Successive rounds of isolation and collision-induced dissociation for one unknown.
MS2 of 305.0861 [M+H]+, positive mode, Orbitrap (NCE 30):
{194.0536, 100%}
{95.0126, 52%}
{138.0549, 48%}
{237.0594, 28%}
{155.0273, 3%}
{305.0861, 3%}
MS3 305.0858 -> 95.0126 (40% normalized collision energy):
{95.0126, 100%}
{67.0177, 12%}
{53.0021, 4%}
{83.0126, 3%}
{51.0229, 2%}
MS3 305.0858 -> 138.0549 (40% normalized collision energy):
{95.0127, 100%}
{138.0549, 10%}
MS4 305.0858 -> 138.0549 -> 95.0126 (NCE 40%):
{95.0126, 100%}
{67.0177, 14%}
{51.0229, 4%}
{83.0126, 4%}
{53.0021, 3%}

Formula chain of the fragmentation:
C11H12F3N4O3+ -(C6H9F3N4O)-> C5H3O2+
C11H12F3N4O3+ -(C4H4F3N3O)-> C7H8NO2+ -(C2H5N)-> C5H3O2+
Anyone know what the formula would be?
C11H11F3N4O3
Structure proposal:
Cn1c(C(F)(F)F)nn(CCNC(=O)c2ccco2)c1=O
